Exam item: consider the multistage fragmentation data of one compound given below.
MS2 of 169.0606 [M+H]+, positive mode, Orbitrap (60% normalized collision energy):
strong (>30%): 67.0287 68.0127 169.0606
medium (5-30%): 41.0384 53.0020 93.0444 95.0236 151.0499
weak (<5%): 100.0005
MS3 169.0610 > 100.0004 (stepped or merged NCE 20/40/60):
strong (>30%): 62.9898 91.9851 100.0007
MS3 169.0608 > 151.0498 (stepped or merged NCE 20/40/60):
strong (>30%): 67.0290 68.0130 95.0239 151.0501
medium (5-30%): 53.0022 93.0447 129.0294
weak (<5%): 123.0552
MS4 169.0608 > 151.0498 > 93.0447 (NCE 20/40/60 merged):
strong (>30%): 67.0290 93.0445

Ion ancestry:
C7H9N2O3+ -(H2O)-> C7H7N2O2+ -(C2H2O2)-> C5H5N2+
FORMULA: C7H8N2O3
SMILES: O=C(O)c1cc2n(n1)CCCO2
